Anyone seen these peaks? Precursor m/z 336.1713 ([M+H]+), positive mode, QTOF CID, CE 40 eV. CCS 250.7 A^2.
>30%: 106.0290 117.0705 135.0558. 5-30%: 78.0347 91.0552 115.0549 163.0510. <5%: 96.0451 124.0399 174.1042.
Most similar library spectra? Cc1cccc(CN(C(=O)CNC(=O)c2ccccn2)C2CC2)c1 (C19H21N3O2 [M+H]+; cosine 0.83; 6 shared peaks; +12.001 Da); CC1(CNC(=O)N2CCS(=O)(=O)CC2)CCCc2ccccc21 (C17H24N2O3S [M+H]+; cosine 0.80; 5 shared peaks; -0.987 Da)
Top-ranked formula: C20H21N3O2
Tentative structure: O=C(NCC(=O)N(C1CC1)C1CCc2ccccc21)c1ccccn1
